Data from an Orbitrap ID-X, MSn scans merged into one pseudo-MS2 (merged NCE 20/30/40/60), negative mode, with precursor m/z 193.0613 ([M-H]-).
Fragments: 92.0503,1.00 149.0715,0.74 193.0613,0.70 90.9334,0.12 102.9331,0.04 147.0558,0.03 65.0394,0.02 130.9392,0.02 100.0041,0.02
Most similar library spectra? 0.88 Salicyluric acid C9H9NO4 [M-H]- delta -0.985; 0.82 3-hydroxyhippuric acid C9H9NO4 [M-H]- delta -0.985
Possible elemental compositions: C7H12F2N2S (-1.8 ppm), C9H10N2O3 (-2.9 ppm)
MolecularFormula: C9H10N2O3
Identify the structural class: Benzene and substituted derivatives / Benzoic acids and derivatives
Biosynthetic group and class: Amino acids and Peptides; Small peptides
Molecular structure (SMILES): Nc1ccc(C(=O)NCC(=O)O)cc1
Annotated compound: 4-Aminohippuric acid
